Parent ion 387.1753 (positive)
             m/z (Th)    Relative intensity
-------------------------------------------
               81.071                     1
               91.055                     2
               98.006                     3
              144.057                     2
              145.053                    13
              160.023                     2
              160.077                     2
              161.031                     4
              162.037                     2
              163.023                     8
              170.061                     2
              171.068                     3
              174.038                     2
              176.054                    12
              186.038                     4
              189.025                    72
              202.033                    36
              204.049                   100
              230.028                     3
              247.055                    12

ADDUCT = [M+H]+
NEUTRAL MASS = 386.1664
FORMULA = C21H26N2O3S
FRAGMENTS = 204.049 C11H10NOS+; 202.033 C11H8NOS+; 189.025 C10H7NOS+
SMILES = CC(C)OC1CCC(NC(=O)c2cnc(-c3ccc4c(c3)CCO4)s2)CC1
NAME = 2-(2,3-dihydro-1-benzofuran-5-yl)-N-[4-(propan-2-yloxy)cyclohexyl]-1,3-thiazole-5-carboxamide
INSTRUMENT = Bruker timsTOF Pro 2
COLLISION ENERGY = 60 eV
